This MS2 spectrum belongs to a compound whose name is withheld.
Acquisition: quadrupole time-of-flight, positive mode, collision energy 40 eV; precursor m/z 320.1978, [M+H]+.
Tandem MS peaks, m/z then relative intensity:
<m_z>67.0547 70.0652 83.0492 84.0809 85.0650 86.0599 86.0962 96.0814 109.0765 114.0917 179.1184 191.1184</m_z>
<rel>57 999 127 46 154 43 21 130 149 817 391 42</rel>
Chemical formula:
C17H25N3O3
Predicted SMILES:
CC(C)C(=O)Nc1ccc(NC(=O)CNCC2CCCO2)cc1
What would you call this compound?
2-methyl-N-[4-(2-{[(oxolan-2-yl)methyl]amino}acetamido)phenyl]propanamide
